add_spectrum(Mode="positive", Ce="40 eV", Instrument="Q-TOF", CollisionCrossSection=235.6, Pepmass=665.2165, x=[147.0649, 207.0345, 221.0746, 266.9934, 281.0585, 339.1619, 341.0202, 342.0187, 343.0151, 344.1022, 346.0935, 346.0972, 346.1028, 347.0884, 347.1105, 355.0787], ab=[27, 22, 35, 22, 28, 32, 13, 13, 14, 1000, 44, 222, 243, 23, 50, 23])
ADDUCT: [2M+Na]+
NEUTRAL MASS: 321.1132
FORMULA: C17H20ClNO3
